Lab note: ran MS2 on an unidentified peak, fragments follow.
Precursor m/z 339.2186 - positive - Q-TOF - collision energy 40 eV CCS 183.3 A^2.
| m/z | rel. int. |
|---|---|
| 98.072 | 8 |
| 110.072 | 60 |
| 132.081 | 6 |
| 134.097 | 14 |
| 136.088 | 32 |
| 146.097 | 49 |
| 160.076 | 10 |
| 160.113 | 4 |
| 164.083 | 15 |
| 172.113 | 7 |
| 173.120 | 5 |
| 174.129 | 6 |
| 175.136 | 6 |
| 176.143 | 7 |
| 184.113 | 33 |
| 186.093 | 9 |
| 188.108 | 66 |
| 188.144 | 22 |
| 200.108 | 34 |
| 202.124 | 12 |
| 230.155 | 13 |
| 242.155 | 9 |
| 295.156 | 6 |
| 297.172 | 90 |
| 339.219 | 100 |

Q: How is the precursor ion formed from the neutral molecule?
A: [M+H]+
Q: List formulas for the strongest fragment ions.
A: 297.172 C17H21N4O+; 200.108 C13H14NO+; 188.108 C12H14NO+; 146.097 C10H12N+; 110.072 C5H8N3+
Q: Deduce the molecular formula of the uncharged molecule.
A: C20H26N4O
Q: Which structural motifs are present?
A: amide; benzene ring
Q: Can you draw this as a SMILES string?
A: c1ccc(C(C)C)c2c1CCCN2C(=O)C1CCc2nc(C)nn2C1
